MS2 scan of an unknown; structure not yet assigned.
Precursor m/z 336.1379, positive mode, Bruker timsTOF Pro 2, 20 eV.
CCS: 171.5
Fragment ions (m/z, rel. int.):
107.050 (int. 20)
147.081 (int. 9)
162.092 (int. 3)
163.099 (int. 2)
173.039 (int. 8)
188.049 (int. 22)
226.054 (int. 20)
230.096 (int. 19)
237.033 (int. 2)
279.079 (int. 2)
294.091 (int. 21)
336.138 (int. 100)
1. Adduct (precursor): [M+H]+
2. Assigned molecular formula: C16H21N3O3S
3. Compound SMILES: CC1CN(S(=O)(=O)c2cnn(C(C)C)c2)Cc2ccccc2O1
4. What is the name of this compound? 2-methyl-4-{[1-(propan-2-yl)-1H-pyrazol-4-yl]sulfonyl}-2,3,4,5-tetrahydro-1,4-benzoxazepine
